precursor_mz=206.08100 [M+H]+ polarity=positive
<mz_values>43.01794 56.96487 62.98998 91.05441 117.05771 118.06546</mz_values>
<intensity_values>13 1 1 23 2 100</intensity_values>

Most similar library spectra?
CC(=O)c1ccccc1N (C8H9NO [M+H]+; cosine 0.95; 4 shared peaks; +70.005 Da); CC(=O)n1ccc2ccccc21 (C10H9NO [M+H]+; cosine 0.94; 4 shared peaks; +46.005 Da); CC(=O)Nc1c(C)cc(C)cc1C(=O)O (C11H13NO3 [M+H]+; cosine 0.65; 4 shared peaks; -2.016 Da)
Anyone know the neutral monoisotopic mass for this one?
205.0739
Formula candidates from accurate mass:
C9H13F2NS (+0.2 ppm), C11H11NO3 (-0.8 ppm), C6H12ClN5O (+3.3 ppm); 4 CHNOPSFCl formulas within 5 ppm
Candidate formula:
C11H11NO3
Write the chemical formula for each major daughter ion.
118.06546 C8H8N+; 91.05441 C7H7+; 43.01794 C2H3O+
Annotated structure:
CC(=O)N1c2ccccc2CC1C(=O)O
Which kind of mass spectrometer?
Orbitrap ID-X
CE:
NCE 60
